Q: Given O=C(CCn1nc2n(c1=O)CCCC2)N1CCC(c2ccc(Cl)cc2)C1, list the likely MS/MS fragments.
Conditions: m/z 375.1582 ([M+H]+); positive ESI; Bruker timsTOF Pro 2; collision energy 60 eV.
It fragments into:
peakList:
  - moz: 82.066
    intensity: 139
  - moz: 98.036
    intensity: 84
  - moz: 125.016
    intensity: 53
  - moz: 129.070
    intensity: 51
  - moz: 130.078
    intensity: 86
  - moz: 140.082
    intensity: 1000
  - moz: 152.082
    intensity: 705
  - moz: 165.047
    intensity: 64
Ion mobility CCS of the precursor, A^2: 195.2
